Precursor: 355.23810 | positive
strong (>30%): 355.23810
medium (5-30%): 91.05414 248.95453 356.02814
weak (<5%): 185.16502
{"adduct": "[M+H]+", "neutral_mass": "354.2307", "formula": "C22H30N2O2", "fragments": "91.05414 C7H7+", "rdbe": "9", "name": "3-{4-[3-([1,1'-biphenyl]-2-yloxy)propyl]-1-piperazinyl}-1-propanol", "smiles": "OCCCN1CCN(CCCOc2ccccc2-c2ccccc2)CC1", "instrument": "Orbitrap ID-X", "collision_energy": "20% (normalized)"}
